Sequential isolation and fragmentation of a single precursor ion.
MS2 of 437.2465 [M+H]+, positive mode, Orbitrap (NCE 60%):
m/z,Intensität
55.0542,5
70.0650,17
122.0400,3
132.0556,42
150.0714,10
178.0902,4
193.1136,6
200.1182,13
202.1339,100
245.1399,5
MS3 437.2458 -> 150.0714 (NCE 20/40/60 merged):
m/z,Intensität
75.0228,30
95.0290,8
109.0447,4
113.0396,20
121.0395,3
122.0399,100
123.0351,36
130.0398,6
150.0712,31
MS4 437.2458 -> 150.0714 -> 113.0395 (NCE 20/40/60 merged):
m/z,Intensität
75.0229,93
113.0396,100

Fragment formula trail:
C24H30FN6O+ -(C15H21N5O)-> C9H9FN+ -(FH4N)-> C9H5+
formula	C24H29FN6O
smiles	CC1CCN(c2ccc(-c3noc(CN4CCN(c5ccccc5F)CC4)n3)cn2)CC1
